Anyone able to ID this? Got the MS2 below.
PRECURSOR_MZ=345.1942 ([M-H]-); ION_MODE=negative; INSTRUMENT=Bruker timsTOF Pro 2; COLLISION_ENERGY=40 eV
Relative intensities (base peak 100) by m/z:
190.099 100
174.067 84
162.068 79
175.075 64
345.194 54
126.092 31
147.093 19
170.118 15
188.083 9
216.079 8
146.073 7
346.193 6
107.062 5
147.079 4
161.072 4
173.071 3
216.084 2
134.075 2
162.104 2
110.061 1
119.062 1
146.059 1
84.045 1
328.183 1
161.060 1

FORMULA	C18H26N4O3
SMILES	CC1CC(NC(=O)CCc2c(C)nc3cc(O)nn3c2C)CC(C)O1
NAME	N-(2,6-dimethyloxan-4-yl)-3-{2-hydroxy-5,7-dimethylpyrazolo[1,5-a]pyrimidin-6-yl}propanamide
